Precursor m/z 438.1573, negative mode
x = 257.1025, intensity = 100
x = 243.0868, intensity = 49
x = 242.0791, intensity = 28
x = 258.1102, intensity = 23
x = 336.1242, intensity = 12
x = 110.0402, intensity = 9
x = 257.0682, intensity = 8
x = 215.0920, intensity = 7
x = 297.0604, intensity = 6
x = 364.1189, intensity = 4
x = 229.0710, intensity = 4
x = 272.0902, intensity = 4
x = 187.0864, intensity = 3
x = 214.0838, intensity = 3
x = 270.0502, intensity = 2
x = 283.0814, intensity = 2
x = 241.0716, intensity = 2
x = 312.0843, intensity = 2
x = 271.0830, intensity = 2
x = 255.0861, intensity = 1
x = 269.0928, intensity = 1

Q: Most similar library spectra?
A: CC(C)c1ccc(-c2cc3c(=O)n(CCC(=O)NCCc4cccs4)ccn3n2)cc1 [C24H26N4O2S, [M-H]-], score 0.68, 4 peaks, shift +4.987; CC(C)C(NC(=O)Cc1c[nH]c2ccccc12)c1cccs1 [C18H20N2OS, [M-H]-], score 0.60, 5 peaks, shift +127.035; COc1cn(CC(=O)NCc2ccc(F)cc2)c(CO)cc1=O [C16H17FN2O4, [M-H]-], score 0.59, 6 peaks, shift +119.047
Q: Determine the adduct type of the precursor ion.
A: [M-H]-
Q: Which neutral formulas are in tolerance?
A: C11H31Cl2N9O3S (-0.4 ppm), C18H31Cl2N3O5 (+1.1 ppm), C22H22FN5O4 (-2.3 ppm), C16H30ClN5O5S (-2.4 ppm), C15H27FN5O7P (+3.1 ppm); 91 CHNOPSFCl formulas within 5 ppm
Q: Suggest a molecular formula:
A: C22H22FN5O4
Q: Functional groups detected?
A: amide, methoxy, benzene ring, pyrimidine, aryl fluoride
Q: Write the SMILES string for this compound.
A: CCCc1nc2c3cc(OC)c(OC)cc3n(CC(=O)Nc3ccc(F)cc3)c(=O)n2n1
Q: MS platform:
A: Orbitrap ID-X
Q: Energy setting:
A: 60% (normalized)
